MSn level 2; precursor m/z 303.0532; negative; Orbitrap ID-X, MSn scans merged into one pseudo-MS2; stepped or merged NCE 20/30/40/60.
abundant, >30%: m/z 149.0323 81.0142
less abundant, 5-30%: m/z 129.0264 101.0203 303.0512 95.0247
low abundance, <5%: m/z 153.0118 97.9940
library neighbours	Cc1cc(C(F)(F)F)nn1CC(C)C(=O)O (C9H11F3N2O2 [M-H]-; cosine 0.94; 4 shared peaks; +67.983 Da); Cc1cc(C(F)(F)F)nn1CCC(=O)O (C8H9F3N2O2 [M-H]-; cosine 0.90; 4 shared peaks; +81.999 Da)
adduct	[M-H]-
formula	C11H11F3N4OS
fragments	129.0264 C5H3F2N2-, 97.9940 C3H2N2S-
smiles	c1(NC(=O)CCn2nc(C(F)(F)F)cc2C)nccs1
name	3-[5-methyl-3-(trifluoromethyl)-1H-pyrazol-1-yl]-N-(1,3-thiazol-2-yl)propanamide
